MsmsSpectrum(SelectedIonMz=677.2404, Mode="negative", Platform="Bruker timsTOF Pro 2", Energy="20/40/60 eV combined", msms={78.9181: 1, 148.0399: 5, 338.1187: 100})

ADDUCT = [2M-H]-
NEUTRAL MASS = 339.1253
FORMULA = C15H21N3O4S
FRAGMENTS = 148.0399 C8H6NO2-
SMILES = NS(=O)(=O)N1CCN(C(=O)c2ccc(OCC3CC3)cc2)CC1
